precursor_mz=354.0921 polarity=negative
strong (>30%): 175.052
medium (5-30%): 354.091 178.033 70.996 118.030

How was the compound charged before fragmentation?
[M-H]-
Which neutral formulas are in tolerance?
C18H17N3O3S (+0.9 ppm), C12H23Cl2N5OS (-1.9 ppm), C9H22N7O2PS2 (-5.7 ppm), C10H13F4N7O3 (-6.3 ppm); 93 CHNOPSFCl formulas within 10 ppm
Formula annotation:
C18H17N3O3S
Annotated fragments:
178.033 C9H8NOS-; 175.052 C9H7N2O2-; 118.030 C7H4NO-
Candidate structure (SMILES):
CNC(=O)c1ccccc1NC(=O)c1sc(-c2ccc(C)o2)nc1C
Instrument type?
Bruker timsTOF Pro 2
Which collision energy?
20/40/60 eV combined
CCS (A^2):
187.9
